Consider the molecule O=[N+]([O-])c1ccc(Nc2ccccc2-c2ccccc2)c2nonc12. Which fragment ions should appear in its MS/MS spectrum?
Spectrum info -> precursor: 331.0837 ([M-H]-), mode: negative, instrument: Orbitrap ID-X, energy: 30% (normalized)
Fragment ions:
n,mz,I(rel),annotation
1,45.9930,3,NO2-
2,116.0250,100,C6H2N3-
3,119.0247,8,C6H3N2O-
4,193.0765,13,
5,208.0510,34,C12H6N3O-
6,271.0866,4,C18H11N2O-
7,284.0818,60,C18H10N3O-
8,285.0896,8,C18H11N3O-
